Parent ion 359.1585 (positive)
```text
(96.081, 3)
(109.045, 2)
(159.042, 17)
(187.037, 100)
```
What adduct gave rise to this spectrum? [M+H]+
Elemental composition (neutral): C17H21F3N2O3
Annotate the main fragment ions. 187.037 C9H6F3O+, 159.042 C8H6F3+
Structural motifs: amide, alcohol, benzene ring, piperidine, trifluoromethyl
Deduced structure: CNC(=O)CC1(O)CCCN(C(=O)c2ccc(C(F)(F)F)cc2C)C1
Which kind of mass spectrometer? Bruker timsTOF Pro 2
Energy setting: 40 eV
Collision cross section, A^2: 180.7
